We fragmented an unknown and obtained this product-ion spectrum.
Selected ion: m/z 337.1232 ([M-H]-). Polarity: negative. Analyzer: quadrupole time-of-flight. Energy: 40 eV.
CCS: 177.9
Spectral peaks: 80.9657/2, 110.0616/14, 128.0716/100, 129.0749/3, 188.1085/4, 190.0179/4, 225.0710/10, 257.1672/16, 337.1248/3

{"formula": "C16H22N2O4S", "smiles": "O=C(O)C1CCCN(S(=O)(=O)NCC2CC2c2ccccc2)C1"}
